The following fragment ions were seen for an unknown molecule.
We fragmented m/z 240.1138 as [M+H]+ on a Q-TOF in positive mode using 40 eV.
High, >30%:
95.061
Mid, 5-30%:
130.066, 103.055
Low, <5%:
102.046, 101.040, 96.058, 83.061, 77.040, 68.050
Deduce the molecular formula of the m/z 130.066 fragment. C9H8N+
Which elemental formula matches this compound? C14H13N3O
Degrees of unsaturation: 10
Which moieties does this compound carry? amide, benzene ring, pyrazole, alkyne
Any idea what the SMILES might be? C#Cc1cccc(NC(=O)Cn2cc(C)cn2)c1
